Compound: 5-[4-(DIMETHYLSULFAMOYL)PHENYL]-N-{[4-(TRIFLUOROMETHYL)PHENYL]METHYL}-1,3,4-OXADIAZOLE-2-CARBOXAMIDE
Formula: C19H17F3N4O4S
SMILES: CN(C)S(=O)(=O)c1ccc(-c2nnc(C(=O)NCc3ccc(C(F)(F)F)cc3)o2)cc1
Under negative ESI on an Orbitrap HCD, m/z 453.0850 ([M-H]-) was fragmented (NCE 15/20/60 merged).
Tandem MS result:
41.9980 : 0.37, 144.0322 : 0.06, 252.0449 : 1.00
